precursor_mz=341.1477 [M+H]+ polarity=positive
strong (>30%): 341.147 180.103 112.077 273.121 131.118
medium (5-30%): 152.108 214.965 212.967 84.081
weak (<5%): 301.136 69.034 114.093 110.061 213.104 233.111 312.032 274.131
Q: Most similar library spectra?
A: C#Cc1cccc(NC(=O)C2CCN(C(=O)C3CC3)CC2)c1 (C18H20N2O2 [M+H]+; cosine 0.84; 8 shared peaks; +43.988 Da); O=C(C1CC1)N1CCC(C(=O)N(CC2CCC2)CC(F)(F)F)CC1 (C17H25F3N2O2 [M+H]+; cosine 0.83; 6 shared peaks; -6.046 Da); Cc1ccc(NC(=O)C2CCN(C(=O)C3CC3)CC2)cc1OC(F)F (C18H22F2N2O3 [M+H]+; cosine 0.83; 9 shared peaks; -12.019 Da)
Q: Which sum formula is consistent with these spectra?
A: C17H19F3N2O2
Q: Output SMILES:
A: C1CC(C(=O)Nc2ccccc2C(F)(F)F)CCN1C(=O)C1CC1
Q: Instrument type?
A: Bruker timsTOF Pro 2
Q: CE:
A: 20 eV
Q: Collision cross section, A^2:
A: 174.1
